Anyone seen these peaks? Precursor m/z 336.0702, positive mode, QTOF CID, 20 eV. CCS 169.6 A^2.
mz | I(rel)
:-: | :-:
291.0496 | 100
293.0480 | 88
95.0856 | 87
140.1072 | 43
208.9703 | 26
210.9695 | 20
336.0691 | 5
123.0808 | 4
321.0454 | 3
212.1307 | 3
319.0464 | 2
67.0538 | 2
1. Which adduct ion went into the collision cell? [M+H]+
2. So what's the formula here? C15H18BrN3O
3. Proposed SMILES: N#Cc1cc(Br)ccc1NCC1CCC(C(N)=O)CC1
